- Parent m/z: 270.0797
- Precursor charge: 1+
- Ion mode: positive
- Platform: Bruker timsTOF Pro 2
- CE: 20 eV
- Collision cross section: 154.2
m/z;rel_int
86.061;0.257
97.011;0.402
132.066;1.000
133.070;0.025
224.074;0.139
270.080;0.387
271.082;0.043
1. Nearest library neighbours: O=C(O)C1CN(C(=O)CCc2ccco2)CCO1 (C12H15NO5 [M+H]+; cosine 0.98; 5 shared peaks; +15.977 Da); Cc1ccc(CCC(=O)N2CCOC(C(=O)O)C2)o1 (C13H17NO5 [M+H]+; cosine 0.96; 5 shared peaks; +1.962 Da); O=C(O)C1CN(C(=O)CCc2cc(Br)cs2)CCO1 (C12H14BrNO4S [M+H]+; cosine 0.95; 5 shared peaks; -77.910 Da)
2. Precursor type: [M+H]+
3. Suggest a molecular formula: C12H15NO4S
4. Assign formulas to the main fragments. 224.074 C11H14NO2S+; 132.066 C5H10NO3+; 97.011 C5H5S+; 86.061 C4H8NO+
5. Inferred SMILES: O=C(O)C1CN(C(=O)CCc2cccs2)CCO1
